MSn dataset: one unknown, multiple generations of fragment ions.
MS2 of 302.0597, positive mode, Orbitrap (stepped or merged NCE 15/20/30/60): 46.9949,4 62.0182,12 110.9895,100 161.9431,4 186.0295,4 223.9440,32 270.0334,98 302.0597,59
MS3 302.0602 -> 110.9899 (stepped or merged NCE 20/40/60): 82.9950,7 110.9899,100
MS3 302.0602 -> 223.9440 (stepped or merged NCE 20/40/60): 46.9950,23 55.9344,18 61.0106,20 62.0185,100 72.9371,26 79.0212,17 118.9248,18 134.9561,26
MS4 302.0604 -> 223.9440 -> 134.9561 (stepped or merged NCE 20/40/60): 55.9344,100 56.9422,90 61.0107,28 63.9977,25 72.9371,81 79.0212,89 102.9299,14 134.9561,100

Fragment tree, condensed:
C14H12N3O3S+ -(C9H9N3O2)-> C5H3OS+
Which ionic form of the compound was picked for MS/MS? [M+H]+
Formula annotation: C14H11N3O3S
Class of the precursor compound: Organoheterocyclic compounds > Benzimidazoles
Molecule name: nocodazole
Suggested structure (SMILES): COC(=O)Nc1nc2ccc(C(=O)c3cccs3)cc2[nH]1
